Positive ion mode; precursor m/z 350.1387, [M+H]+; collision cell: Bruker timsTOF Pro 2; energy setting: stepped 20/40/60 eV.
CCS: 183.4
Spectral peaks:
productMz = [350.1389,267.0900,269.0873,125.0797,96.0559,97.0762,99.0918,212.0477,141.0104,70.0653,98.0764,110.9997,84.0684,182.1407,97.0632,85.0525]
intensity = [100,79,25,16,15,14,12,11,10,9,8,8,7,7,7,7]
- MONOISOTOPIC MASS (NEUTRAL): 349.1306
- Assigned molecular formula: C16H20ClN5O2
- Determine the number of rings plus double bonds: 9
- Groups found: amide, tertiary amine, benzene ring, piperazine, aryl chloride
- Enter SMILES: Cc1nc(CN2CCN(C(=O)COc3ccc(Cl)cc3)CC2)n[nH]1
